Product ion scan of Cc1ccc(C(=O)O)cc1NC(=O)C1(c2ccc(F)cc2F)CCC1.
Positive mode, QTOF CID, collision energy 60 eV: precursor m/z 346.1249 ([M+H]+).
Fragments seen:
strong (>30%): 127.0359 [C7H5F2+] 139.0358 [C8H5F2+]
medium (5-30%): 99.0237 119.0296 [C8H4F+] 133.0453 [C9H6F+] 151.0360 [C9H5F2+] 152.0431 [C9H6F2+] 153.0515 [C9H7F2+] 167.0670 [C10H9F2+] 229.0707
weak (<5%): 240.0624 [C15H8F2N+]
